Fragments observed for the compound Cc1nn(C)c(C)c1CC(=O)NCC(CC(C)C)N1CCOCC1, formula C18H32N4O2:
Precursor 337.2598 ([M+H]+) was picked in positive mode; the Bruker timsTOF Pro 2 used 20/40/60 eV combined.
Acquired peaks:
strong (>30%): 123.092 250.192 337.260
medium (5-30%): 151.087 168.114
weak (<5%): 83.086 100.076 100.113 170.154
